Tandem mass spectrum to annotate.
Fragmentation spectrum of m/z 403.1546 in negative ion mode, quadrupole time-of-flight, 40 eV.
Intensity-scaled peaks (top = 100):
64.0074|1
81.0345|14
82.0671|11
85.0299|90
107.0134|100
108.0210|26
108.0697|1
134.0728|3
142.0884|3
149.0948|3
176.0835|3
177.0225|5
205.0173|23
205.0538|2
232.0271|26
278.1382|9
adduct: [M-H]-
fragments: 232.0271 C11H7ClN3O-; 108.0210 C4H2N3O-; 85.0299 C4H5O2-; 82.0671 C5H8N-; 81.0345 C5H5O-
formula: C20H25ClN4O3
smiles: Clc1ccc(Cn2cc(NC(=O)N3CC(C)(C)OC4(CCOC4)C3)cn2)cc1
